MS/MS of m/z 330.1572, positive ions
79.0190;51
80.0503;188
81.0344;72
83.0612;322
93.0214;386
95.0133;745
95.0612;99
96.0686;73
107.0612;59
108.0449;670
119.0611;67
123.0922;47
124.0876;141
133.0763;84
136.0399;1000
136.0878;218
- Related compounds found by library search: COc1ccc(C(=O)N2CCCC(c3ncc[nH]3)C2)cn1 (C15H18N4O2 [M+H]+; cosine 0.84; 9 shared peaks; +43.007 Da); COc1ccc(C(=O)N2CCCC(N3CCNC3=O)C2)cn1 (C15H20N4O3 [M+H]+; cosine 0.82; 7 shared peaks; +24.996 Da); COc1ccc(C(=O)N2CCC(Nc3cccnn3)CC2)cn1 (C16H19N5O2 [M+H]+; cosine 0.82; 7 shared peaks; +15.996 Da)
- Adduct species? [M+H]+
- Formula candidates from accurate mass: C16H19N5O3 (+3.4 ppm), C13H23ClF3N3O (+5.3 ppm), C11H19F4N5O2 (+7.4 ppm); 39 CHNOPSFCl formulas within 10 ppm
- So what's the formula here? C16H19N5O3
- Which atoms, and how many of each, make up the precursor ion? C16H20N5O3+
- Exercise: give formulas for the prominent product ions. 136.0878 C7H10N3+; 136.0399 C7H6NO2+; 108.0449 C6H6NO+; 95.0133 C5H3O2+; 83.0612 C4H7N2+
- Structural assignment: COc1ccc(C(=O)NC2CCC(=O)NC2c2nccn2C)cn1
- MS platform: Bruker timsTOF Pro 2
- CE: 60 eV
